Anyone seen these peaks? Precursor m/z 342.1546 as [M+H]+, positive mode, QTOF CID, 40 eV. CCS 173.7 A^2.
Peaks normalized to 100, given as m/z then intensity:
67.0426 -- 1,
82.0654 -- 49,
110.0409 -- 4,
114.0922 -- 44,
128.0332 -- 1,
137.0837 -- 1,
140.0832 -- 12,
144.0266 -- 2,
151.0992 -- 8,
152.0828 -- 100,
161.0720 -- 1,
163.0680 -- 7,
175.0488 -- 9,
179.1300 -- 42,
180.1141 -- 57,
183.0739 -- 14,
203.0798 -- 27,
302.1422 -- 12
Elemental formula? C15H18F3N5O
2D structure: O=c1n(CCCNc2ncccc2C(F)(F)F)nc2n1CCCC2
